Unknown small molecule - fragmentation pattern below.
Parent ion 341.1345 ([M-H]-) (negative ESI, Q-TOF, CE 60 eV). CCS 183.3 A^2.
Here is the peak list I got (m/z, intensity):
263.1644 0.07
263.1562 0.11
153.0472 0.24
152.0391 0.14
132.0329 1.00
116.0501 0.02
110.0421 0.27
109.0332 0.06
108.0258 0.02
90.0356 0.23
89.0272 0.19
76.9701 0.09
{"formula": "C16H23FN2O3S", "smiles": "CC1(NC(=O)c2ccc(F)c(NS(C)(=O)=O)c2)CCCCCC1"}
